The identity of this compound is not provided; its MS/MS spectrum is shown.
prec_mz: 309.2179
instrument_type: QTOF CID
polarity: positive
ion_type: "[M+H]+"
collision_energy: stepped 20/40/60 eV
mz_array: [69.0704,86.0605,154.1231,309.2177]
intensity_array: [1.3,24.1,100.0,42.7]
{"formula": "C17H28N2O3", "groups": "amide; tertiary amine; morpholine", "smiles": "O=C(NC1CC12CCOCC2)C1COCCN1CC1CCC1"}
